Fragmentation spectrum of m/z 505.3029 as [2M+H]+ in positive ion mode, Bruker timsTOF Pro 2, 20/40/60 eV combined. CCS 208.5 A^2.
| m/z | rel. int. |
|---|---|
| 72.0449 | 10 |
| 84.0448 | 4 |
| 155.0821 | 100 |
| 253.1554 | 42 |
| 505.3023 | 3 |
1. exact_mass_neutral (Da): 252.1474
2. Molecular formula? C13H20N2O3
3. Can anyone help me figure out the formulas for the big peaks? 253.1554 C13H21N2O3+; 155.0821 C7H11N2O2+; 84.0448 C4H6NO+; 72.0449 C3H6NO+
4. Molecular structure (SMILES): CC1(C2CC2)COCCN1C(=O)C1CCC(=O)N1
5. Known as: (5S)-5-(3-cyclopropyl-3-methylmorpholine-4-carbonyl)pyrrolidin-2-one
